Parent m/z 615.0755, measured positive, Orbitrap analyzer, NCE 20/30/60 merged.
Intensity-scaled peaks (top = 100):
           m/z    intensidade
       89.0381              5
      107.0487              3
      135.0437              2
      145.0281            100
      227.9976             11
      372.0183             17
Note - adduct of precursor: [M+H]+
Looking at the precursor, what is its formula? C29H25Cl2N2O7S+
Assign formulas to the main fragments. 372.0183 C19H12Cl2NO3+; 227.9976 C10H8Cl2NO+; 89.0381 C7H5+
Determine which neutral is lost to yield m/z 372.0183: C10H13NO4S
So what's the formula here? C29H24Cl2N2O7S
Predicted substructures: carboxylic acid; amide; sulfone; benzene ring; furan; aryl chloride
Resolved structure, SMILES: C1CN(C(=O)c2ccc3ccoc3c2)Cc2cc(Cl)c(C(=O)NC(Cc3cccc(S(C)(=O)=O)c3)C(=O)O)c(Cl)c21
Name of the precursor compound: Lifitegrast
